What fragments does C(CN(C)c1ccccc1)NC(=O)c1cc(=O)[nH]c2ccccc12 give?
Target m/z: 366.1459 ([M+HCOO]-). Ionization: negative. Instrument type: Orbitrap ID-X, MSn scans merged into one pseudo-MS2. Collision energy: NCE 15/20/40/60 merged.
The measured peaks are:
44.998:2 116.051:16[C8H6N-] 144.045:100[C9H6NO-] 169.066:2 320.140:88[C19H18N3O2-]
